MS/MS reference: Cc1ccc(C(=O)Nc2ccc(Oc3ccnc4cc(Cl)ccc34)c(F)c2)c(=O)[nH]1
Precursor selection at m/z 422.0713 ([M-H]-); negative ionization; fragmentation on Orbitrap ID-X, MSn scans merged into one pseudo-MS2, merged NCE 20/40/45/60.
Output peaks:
41.003 -> 2;
41.998 -> 6 CNO-;
66.035 -> 13 C4H4N-;
76.019 -> 7 C5H2N-;
104.014 -> 7 C6H2NO-;
108.045 -> 55 C6H6NO-;
125.028 -> 35;
162.011 -> 20;
178.006 -> 9;
180.021 -> 2;
203.061 -> 9;
221.071 -> 4;
238.030 -> 7;
239.038 -> 69 C14H8ClN2-;
260.060 -> 22;
266.025 -> 4;
267.032 -> 9 C15H8ClN2O-;
287.039 -> 20 C15H9ClFN2O-;
422.071 -> 100 C22H14ClFN3O3-
